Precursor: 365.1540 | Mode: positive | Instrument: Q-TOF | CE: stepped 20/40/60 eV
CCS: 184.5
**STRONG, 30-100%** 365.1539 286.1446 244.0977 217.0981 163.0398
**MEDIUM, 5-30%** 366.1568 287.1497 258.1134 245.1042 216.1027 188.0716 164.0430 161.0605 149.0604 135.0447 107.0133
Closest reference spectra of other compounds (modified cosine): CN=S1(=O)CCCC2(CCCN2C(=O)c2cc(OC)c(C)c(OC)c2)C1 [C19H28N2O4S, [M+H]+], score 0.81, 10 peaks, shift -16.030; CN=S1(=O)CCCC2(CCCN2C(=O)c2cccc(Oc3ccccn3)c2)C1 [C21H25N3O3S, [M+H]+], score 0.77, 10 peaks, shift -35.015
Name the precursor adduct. [M+H]+
Formulas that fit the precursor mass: C18H24N2O4S (+2.9 ppm), C16H21FN6OS (-3.9 ppm), C15H26Cl2N4O2 (+9.5 ppm); 88 CHNOPSFCl formulas within 10 ppm
Write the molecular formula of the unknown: C18H24N2O4S
Major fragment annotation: 286.1446 C17H20NO3+; 244.0977 C14H14NO3+; 163.0398 C9H7O3+
Proposed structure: CN=S1(=O)CCCC2(CCCN2C(=O)c2ccc3c(c2)OCCO3)C1
